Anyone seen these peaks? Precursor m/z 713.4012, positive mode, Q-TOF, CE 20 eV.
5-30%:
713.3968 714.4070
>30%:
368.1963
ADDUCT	[2M+Na]+
FORMULA	C19H27N3O3
